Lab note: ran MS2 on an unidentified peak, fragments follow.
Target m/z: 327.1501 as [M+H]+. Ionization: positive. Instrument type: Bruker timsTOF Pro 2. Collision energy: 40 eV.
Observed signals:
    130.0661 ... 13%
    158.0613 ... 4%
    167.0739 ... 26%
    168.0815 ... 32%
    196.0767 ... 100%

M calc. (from [M+H]+): 327.1501 - 1.0073 = 326.1428 Da
Neutral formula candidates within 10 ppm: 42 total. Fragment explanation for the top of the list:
C19H19FN2O2 -0.7 ppm, 100%
C22H18N2O +2.8 ppm, 100%
C12H16F2N8O +4.0 ppm, 100%
Rather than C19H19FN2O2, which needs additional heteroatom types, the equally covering C22H18N2O is selected (+2.8 ppm, RDBE 15).
Interpreting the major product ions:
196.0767 C13H10NO+, loss of C9H9N
168.0815 C12H10N+, loss of C10H9NO
167.0739 C12H9N+, loss of C10H10NO
158.0613 C10H8NO+, loss of C12H11N
130.0661 C9H8N+, loss of C13H11NO
For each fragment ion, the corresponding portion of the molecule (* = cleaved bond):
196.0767 *C(=O)c1cccc(-c2ccccn2)c1C
168.0815 *c1cccc(-c2ccccn2)c1C
167.0739 *c1cccc(-c2ccccn2)c1C
158.0613 *C(=O)N(C)c1cccc(C#C)c1
The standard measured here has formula C22H18N2O and structure C#Cc1cccc(N(C)C(=O)c2cccc(-c3ccccn3)c2C)c1.
